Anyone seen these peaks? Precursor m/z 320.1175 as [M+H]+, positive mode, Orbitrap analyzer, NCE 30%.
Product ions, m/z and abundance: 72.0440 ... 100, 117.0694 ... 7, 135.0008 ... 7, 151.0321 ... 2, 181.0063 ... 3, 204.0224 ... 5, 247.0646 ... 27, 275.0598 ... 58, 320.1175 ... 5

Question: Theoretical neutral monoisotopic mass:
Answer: 319.1103
Question: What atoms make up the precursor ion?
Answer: C14H18N5O2S+
Question: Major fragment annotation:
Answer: 275.0598 C12H11N4O2S+, 247.0646 C11H11N4OS+, 204.0224 C9H6N3OS+, 135.0008 C6H3N2S+, 72.0440 C3H6NO+
Question: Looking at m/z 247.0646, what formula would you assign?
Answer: C11H11N4OS+
Question: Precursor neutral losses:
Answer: C2H7N (dimethylamine or ethylamine) to 275.0598
Question: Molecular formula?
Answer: C14H17N5O2S
Question: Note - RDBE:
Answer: 9
Question: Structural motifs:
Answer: amide; urea; piperazine; thiophene; pyrimidine
Question: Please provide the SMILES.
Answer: c12ccsc1c(C(=O)N1CCN(C(=O)N(C)C)CC1)ncn2
